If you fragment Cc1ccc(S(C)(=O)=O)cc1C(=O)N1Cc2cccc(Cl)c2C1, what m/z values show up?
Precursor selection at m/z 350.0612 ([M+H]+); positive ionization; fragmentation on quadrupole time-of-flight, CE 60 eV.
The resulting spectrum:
| 77.040 | 26 | = C6H5+
| 79.055 | 8 |
| 89.040 | 33 | = C7H5+
| 90.047 | 52 | = C7H6+
| 91.055 | 64 | = C7H7+
| 105.034 | 5 | = C7H5O+
| 107.050 | 100 |
| 116.050 | 9 | = C8H6N+
| 117.058 | 81 | = C8H7N+
| 118.042 | 16 |
| 119.050 | 28 | = C8H7O+
| 125.016 | 42 | = C7H6Cl+
| 152.027 | 10 | = C8H7ClN+
| 153.011 | 20 |
| 162.011 | 4 | = C9H5ClN+
| 169.033 | 22 | = C8H9O2S+
| 180.022 | 31 | = C9H7ClNO+
| 197.027 | 10 | = C9H9O3S+
| 255.046 | 5 |
| 271.076 | 8 |
